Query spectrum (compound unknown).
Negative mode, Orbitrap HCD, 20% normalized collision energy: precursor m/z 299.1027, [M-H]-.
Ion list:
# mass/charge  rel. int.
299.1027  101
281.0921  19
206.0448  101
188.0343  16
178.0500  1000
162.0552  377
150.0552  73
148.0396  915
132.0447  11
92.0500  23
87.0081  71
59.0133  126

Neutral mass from [M-H]-: 299.1027 + 1.0073 = 300.1100 Da.
Within 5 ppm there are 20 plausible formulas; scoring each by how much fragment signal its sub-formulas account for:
C10H17N6O3P 0.0 ppm, 96%
C9H13FN8O3 +1.7 ppm, 96%
C16H16N2O4 -3.4 ppm, 100%
best_formula=C16H16N2O4 ppm_error=-3.4 rdbe=10
Reading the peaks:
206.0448 C10H8NO4-, loss of C6H7N
178.0500 C9H8NO3-, loss of C7H7NO
162.0552 C9H8NO2-, loss of C7H7NO2
150.0552 C8H8NO2-, loss of C8H7NO2
148.0396 C8H6NO2-, loss of C8H9NO2
87.0081 C3H3O3-, loss of C13H12N2O
59.0133 C2H3O2-, loss of C14H12N2O2
We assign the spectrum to 2,3-dihydroxy-N,N'-diphenylbutanediamide, formula C16H16N2O4, SMILES O=C(Nc1ccccc1)C(O)C(O)C(=O)Nc1ccccc1.
So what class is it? Benzenoids > Benzene and substituted derivatives
